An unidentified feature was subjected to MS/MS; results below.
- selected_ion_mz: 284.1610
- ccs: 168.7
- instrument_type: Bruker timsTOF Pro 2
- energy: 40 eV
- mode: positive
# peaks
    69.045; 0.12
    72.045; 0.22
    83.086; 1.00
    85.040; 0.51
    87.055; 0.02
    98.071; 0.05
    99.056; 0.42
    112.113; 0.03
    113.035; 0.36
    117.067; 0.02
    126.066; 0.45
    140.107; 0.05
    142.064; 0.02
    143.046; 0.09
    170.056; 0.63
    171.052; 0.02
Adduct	[M+H]+
Formula	C13H21N3O4
Smiles	N(C)(C(=O)Cn1nc(COC)oc1=O)C1CCCCC1
